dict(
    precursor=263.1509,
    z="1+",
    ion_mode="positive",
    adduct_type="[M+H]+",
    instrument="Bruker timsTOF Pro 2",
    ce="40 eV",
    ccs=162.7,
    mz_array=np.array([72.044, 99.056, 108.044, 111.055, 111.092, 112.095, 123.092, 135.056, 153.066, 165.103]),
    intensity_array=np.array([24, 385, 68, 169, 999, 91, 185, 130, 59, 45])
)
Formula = C13H18N4O2
Name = N-(5-methyl-1,2-oxazol-3-yl)-3-(3,4,5-trimethyl-1H-pyrazol-1-yl)propanamide
Smiles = Cc1cc(NC(=O)CCn2nc(C)c(C)c2C)no1
